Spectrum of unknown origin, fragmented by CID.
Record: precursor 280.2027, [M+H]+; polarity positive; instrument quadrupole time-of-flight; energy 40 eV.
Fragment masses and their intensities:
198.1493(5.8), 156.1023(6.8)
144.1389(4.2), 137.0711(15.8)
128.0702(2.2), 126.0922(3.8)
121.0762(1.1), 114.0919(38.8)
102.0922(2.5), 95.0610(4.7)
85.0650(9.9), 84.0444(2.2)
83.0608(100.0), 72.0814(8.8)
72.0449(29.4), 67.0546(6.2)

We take [M+H]+, so the intact neutral weighs 280.2027 - 1.0073 = 279.1954 Da.
8 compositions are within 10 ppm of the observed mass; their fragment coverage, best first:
C15H25N3O2 +2.7 ppm, 100%
C8H22FN9O +8.2 ppm, 91%
C8H25N9S +0.2 ppm, 59%
C12H26FN3O3 -1.4 ppm, 39%
C15H25N3O2 explains the most fragment signal, so it is taken as the formula (+2.7 ppm, 5 rings plus double bonds).
Fragment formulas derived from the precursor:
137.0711 C7H9N2O+, loss of C8H17NO
114.0919 C6H12NO+, loss of C9H14N2O
85.0650 C5H9O+, loss of C10H17N3O
83.0608 C4H7N2+, loss of C11H19NO2
72.0814 C4H10N+, loss of C11H16N2O2
Matched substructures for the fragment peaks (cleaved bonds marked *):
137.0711 *C(=O)CCn1cc(C)cn1
114.0919 *CCC(=O)N(*)C(C)C
85.0650 *C1CCOCC1
83.0608 *n1cc(C)cn1
Candidate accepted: Cc1cnn(CCC(=O)N(C(C)C)C2CCOCC2)c1, C15H25N3O2.
